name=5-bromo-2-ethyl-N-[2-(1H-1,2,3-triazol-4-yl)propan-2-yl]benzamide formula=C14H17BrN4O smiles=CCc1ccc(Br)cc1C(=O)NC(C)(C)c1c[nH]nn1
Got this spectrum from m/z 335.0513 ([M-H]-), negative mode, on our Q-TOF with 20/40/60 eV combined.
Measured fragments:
78.9182 14 Br-
81.0451 7 C4H5N2-
108.0561 100 C5H6N3-
225.9855 32 C9H9BrNO-
335.0514 10 C14H16BrN4O-
